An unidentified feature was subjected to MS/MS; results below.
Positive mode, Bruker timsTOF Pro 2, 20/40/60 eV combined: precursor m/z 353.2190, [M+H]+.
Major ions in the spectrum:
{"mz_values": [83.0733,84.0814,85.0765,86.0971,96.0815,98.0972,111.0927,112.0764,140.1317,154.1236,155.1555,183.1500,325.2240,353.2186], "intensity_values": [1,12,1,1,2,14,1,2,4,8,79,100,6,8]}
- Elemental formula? C17H28N4O4
- Groups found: lactam; methoxy; tertiary amine; piperazine
- Name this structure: 4-{[5-(3-methoxyoxolan-3-yl)-1,3,4-oxadiazol-2-yl]methyl}-3,3-dimethyl-1-propylpiperazin-2-one
- Please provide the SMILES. CCCN1CCN(Cc2nnc(C3(OC)CCOC3)o2)C(C)(C)C1=O
